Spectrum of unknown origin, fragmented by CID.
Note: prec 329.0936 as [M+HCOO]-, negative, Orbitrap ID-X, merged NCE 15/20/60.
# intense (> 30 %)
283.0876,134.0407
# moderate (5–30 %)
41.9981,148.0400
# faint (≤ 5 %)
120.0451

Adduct [M+HCOO]- -> M = 329.0936 - 44.9982 = 284.0954 Da
Accurate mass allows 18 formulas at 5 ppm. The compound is C16H13FN2O2 (-2.5 ppm, 11 rings plus double bonds).
Subformula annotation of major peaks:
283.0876 C16H12FN2O2-, loss of formic acid from the adduct (CH2O2)
148.0400 C8H6NO2-, loss of C9H8FNO2
134.0407 C8H5FN-, loss of C9H9NO4
41.9981 CNO-, loss of C16H14FNO3; cyanate
Likely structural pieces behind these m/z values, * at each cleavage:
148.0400 *C(=O)NCc1cccc(O)c1
134.0407 *c1cc2cc(F)ccc2[nH]1
Solution: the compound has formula C16H13FN2O2 and SMILES O=C(NCc1cccc(O)c1)c1cc2cc(F)ccc2[nH]1.
